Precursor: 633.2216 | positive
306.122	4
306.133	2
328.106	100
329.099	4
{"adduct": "[2M+Na]+", "neutral_mass": "305.1164", "formula": "C18H15N3O2", "precursor_ion": "C36H30N6NaO4+", "fragments": "328.106 C18H15N3NaO2+", "instrument": "Bruker timsTOF Pro 2", "collision_energy": "40 eV", "ccs": "288.9"}
